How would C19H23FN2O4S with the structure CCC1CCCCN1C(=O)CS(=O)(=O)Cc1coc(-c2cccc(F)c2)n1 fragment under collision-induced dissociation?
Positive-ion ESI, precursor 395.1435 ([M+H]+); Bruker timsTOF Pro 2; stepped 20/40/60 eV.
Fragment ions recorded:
Product m/z	int	annotation
101.039	17
121.046	100
148.057	43	C9H7FN+
176.052	50	C10H7FNO+
202.091	10
282.024	15	C12H9FNO4S+
395.144	87	C19H24FN2O4S+
CCS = 189.5
